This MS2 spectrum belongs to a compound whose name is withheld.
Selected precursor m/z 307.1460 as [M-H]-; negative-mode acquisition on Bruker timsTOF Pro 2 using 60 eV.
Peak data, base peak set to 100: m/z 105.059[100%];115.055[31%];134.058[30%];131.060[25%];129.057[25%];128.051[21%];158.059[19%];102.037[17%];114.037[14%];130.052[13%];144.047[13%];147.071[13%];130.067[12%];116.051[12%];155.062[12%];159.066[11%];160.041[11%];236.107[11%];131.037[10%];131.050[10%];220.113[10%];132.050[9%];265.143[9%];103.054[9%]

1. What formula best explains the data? C19H20N2O2
2. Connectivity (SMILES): CC(=O)Nc1cc(C(=O)N2CCc3ccccc3C2)ccc1C
3. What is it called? N-[2-methyl-5-(1,2,3,4-tetrahydroisoquinoline-2-carbonyl)phenyl]acetamide
